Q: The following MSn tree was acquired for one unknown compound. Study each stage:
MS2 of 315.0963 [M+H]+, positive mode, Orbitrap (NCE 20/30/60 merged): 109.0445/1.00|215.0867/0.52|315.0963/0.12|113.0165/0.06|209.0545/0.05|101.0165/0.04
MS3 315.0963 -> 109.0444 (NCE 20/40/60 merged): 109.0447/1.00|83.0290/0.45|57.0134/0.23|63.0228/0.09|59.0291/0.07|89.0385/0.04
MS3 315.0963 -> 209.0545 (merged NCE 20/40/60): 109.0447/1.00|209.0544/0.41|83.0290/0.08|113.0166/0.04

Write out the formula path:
C17H16FN2OS+ -(C10H10N2OS)-> C7H6F+
- Assigned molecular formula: C17H15FN2OS
- Resolved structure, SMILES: Fc1ccccc1COc1ccccc1CNc1nccs1
